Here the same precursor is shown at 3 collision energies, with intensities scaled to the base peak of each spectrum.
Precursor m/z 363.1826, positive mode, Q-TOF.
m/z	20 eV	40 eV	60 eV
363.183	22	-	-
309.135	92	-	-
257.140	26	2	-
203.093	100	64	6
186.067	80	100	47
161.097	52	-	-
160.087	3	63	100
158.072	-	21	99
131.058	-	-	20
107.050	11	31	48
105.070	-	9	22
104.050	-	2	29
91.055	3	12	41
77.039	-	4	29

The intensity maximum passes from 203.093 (C10H11N4O+) at low energy to 160.087 (C9H10N3+) at high energy.
What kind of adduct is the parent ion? [M+H]+
Top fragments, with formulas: 309.135 C17H17N4O2+; 203.093 C10H11N4O+; 186.067 C10H8N3O+; 161.097 C11H13O+; 160.087 C9H10N3+; 158.072 C9H8N3+; 107.050 C7H7O+; 105.070 C8H9+
So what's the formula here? C21H22N4O2
What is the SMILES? Cn1cnc(-c2ccc(C(=O)NCc3ccccc3OCC3CC3)cc2)n1
Identify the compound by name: N-{[2-(cyclopropylmethoxy)phenyl]methyl}-4-(1-methyl-1H-1,2,4-triazol-3-yl)benzamide
